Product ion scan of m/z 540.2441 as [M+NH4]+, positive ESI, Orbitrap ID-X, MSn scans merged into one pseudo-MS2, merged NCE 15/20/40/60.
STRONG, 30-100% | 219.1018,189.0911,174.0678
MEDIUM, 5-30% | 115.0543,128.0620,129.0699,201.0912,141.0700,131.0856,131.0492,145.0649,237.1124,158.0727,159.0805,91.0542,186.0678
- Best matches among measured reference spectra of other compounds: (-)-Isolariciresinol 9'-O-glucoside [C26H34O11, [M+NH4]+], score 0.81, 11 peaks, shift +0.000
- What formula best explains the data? C26H34O11
- Which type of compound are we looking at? Lignans, neolignans and related compounds > Lignan glycosides
- Structure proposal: COc1cc(C2c3cc(O)c(OC)cc3CC(COC3OC(CO)C(O)C(O)C3O)C2CO)ccc1O
